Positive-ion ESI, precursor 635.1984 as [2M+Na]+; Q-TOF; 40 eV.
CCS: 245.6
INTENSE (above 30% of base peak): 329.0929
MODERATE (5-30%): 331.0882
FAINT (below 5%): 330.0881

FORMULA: C15H18N2O3S
FRAGMENTS: 329.0929 C15H18N2NaO3S+
